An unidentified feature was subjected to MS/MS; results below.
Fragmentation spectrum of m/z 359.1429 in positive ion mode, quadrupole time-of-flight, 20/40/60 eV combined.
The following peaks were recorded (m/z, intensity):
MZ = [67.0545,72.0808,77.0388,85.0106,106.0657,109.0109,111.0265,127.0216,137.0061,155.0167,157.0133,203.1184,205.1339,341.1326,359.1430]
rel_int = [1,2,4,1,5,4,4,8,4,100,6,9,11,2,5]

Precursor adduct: [M+H]+. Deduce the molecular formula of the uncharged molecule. C19H22N2O3S. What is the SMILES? CCN(Cc1cc(C(=O)O)sc1C)C1CCN(c2ccccc2)C1=O.
